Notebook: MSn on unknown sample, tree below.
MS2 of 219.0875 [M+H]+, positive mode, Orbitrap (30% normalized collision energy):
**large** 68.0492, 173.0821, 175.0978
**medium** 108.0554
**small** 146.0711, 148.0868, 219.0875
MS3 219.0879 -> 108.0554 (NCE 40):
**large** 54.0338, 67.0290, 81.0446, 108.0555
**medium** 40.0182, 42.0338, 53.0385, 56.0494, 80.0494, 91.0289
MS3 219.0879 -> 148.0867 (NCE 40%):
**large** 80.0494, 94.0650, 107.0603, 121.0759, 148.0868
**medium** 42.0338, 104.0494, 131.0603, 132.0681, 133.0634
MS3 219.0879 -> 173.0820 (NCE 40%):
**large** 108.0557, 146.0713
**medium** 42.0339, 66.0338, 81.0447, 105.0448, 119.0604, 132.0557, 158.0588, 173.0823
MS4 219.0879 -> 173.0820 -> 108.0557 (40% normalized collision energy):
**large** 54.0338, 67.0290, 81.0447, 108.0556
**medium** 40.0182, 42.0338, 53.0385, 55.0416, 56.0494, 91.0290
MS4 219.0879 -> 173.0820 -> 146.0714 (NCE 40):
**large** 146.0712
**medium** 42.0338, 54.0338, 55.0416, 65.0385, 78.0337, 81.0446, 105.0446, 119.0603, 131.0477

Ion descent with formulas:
C10H11N4O2+ -(CH2O2)-> C9H9N4+ -(CHN)-> C8H8N3+
Give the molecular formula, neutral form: C10H10N4O2
Which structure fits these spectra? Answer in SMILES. Cc1cnc(-c2ccn(C)n2)nc1C(=O)O
